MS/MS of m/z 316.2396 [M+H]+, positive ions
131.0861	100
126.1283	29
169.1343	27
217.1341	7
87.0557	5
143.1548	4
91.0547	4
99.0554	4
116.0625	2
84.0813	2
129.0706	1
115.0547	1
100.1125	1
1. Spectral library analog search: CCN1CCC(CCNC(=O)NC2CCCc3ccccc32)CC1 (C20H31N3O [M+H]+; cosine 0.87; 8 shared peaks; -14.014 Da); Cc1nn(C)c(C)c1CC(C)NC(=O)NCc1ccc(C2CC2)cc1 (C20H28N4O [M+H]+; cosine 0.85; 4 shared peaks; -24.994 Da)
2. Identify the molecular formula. C19H29N3O
3. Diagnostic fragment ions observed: 91.0547 = benzyl/tropylium
4. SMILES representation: N1(CCNC(=O)NCc2ccc3c(c2)CCC3)CCC(C)CC1
5. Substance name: 3-[(2,3-dihydro-1H-inden-5-yl)methyl]-1-[2-(4-methylpiperidin-1-yl)ethyl]urea
6. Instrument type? Bruker timsTOF Pro 2
7. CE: 40 eV
8. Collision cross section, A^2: 183.6
